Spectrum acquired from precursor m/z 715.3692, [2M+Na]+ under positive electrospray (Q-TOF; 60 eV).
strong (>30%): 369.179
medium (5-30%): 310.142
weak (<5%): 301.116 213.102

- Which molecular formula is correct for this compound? C19H26N2O4
- Elucidated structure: C1CCC(Oc2cccc(C(=O)N3CCCC(O)(CC(N)=O)C3)c2)C1
